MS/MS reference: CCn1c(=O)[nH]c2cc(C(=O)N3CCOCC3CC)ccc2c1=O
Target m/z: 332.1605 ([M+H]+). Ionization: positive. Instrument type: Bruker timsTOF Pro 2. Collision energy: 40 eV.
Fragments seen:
217.062	100%
189.067	47%
189.030	3%
161.072	14%
161.035	16%
133.040	7%
118.029	12%
105.045	2%
CCS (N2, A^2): 181.7
